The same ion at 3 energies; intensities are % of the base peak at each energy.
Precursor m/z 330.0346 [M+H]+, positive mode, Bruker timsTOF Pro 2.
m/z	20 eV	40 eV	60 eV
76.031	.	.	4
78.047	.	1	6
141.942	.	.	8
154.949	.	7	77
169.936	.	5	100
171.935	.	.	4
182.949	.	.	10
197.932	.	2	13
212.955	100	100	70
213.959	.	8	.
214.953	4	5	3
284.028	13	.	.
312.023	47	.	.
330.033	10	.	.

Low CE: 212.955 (C8H6BrO2+) most intense. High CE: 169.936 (C6H3BrO+) most intense.
Molecular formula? C13H16BrNO4. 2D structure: COc1cc(Br)ccc1C(=O)NCC(C)(C)C(=O)O.
